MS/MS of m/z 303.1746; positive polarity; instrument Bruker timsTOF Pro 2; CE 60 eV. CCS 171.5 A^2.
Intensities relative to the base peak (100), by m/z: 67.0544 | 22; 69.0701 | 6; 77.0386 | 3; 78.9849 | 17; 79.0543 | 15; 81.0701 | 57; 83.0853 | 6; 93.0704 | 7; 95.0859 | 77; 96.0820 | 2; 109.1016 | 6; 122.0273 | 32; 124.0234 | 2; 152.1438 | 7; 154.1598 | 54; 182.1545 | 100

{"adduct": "[M+H]+", "neutral_mass": "302.1664", "formula": "C14H26N2O3S", "name": "N-(2-{2-azaspiro[4.6]undecan-2-yl}-2-oxoethyl)-N-methylmethanesulfonamide", "smiles": "CN(CC(=O)N1CCC2(CCCCCC2)C1)S(C)(=O)=O"}
